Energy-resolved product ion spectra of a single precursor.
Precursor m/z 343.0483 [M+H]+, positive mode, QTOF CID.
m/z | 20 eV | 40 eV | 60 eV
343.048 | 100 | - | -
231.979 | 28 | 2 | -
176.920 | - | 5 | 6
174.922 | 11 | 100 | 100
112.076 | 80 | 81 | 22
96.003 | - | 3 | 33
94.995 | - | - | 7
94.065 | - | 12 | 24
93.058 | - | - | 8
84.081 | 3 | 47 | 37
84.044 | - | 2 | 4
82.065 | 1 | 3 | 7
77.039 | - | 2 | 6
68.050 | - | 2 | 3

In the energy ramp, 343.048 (C14H20BrN2OS+) starts as the base peak and 174.922 (C5H4BrS+) ends as it.
Assigned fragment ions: 231.979 C8H11BrNS+, 174.922 C5H4BrS+, 112.076 C6H10NO+, 96.003 C5H4S+, 94.065 C6H8N+, 84.081 C5H10N+. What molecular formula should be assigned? C14H19BrN2OS. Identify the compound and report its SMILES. O=C(C1CCNCC1)N(Cc1csc(Br)c1)C1CC1.
